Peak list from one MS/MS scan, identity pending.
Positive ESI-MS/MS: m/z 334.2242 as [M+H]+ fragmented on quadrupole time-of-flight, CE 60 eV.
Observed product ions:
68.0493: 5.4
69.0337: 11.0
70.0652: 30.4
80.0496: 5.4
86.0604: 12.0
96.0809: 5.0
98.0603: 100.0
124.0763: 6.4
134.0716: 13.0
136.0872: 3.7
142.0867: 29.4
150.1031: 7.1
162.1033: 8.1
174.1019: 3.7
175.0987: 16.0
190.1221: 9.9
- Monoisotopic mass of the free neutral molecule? 333.2165
- Formula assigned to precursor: C17H28N5O2+
- Main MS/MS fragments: 175.0987 C9H11N4+; 142.0867 C7H12NO2+; 134.0716 C7H8N3+; 98.0603 C5H8NO+; 70.0652 C4H8N+
- Deduce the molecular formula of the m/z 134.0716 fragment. C7H8N3+
- Which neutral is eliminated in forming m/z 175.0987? C8H17NO2
- What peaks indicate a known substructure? 70.0652 = pyrrolinium (proline/pyrrolidine immonium)
- Which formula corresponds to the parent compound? C17H27N5O2
- Count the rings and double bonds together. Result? 7
- Groups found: lactam, alcohol, tertiary amine, aniline nitrogen, piperazine, pyrazole
- Output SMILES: O=C1CCCN1CC(O)CN1CCN(c2cc(C3CC3)n[nH]2)CC1
- Which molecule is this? 1-{3-[4-(3-cyclopropyl-1H-pyrazol-5-yl)piperazin-1-yl]-2-hydroxypropyl}pyrrolidin-2-one
